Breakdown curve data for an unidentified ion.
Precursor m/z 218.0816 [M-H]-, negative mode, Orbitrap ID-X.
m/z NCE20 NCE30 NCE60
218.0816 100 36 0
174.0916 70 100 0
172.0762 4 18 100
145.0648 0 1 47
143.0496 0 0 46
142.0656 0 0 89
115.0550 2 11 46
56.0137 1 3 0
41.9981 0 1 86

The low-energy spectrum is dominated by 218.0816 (C12H12NO3-), the high-energy spectrum by 172.0762 (C11H10NO-).
Fragments: 174.0916 C11H12NO-; 172.0762 C11H10NO-; 145.0648 C10H9O-; 143.0496 C10H7O-; 142.0656 C10H8N-; 115.0550 C9H7-; 41.9981 CNO-
Formula: C12H13NO3
Smiles: O=C(O)CNC(=O)c1ccc2c(c1)CCC2
